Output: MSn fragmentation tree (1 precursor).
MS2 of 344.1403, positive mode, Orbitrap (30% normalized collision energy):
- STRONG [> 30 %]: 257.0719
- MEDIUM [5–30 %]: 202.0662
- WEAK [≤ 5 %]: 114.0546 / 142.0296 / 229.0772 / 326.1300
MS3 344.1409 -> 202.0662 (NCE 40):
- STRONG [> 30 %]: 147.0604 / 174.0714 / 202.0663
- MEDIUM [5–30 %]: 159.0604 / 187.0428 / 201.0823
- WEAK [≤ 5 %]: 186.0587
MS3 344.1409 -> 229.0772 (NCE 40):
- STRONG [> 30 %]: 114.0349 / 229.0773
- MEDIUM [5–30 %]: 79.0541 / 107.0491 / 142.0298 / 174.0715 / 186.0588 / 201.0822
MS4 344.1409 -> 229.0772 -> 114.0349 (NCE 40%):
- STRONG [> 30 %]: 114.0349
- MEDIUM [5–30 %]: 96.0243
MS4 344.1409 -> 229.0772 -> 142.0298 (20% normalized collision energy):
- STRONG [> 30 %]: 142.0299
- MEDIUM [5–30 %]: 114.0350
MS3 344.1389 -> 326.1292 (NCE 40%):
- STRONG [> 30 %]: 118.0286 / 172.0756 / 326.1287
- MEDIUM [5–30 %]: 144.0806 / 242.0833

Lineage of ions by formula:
C18H19FN3O3+ -(C5H9NO2)-> C13H10FN2O+ -(C4H6FN)-> C9H4NO+
C18H19FN3O3+ -(H2O)-> C18H17FN3O2+
{"adduct": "[M+H]+", "formula": "C18H18FN3O3", "smiles": "Cc1ccc(NC(=O)c2ccc(F)cn2)cc1C(=O)N1CCOCC1"}
